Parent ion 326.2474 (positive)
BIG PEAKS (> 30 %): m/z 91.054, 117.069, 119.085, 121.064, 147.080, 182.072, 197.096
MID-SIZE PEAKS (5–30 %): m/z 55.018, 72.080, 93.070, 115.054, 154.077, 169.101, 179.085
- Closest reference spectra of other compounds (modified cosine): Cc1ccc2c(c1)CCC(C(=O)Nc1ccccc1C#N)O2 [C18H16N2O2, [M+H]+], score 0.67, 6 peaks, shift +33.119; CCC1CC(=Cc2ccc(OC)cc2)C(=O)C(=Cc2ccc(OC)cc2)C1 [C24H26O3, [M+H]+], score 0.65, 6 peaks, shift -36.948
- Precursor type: [M+H]+
- Best-fit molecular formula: C22H31NO
- What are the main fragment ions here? 121.064 C8H9O+; 119.085 C9H11+; 91.054 C7H7+
- Likely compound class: Diphenylmethanes
- Annotated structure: Cc1ccc(O)c(C(CCN(C(C)C)C(C)C)c2ccccc2)c1
- Chemical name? tolterodine
- MS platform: Orbitrap ID-X
- Energy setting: NCE 60%
